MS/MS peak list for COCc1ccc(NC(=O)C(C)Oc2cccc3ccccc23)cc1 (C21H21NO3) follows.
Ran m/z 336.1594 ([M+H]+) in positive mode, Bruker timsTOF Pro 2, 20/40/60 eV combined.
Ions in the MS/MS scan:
(106.066, 45) [C7H8N+],(128.063, 22) [C10H8+],(132.082, 14) [C9H10N+],(138.092, 12) [C8H12NO+],(143.086, 12) [C11H11+]
(149.097, 16),(153.070, 14) [C12H9+],(162.092, 11) [C10H12NO+],(164.108, 24) [C10H14NO+],(171.081, 100) [C12H11O+]
(193.110, 51) [C11H15NO2+],(199.076, 30) [C13H11O2+]
